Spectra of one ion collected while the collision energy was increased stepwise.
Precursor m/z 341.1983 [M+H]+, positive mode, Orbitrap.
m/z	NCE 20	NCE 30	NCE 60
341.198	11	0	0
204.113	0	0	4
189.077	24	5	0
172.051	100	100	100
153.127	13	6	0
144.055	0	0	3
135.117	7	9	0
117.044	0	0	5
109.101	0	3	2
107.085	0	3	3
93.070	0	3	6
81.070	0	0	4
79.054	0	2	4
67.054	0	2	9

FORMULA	C19H24N4O2
SMILES	C1C(NC(=O)c2cccnc2-n2cccn2)CCOC12CCCCC2
